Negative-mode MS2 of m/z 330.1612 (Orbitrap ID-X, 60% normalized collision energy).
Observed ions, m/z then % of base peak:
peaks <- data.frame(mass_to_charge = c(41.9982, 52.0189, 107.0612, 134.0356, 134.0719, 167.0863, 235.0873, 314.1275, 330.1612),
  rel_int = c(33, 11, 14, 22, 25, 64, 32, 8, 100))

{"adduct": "[M-H]-", "formula": "C21H21N3O", "smiles": "c1ccc(Cc2ccc(C(=O)Nc3c4c(nn3C)CCC4)cc2)cc1"}
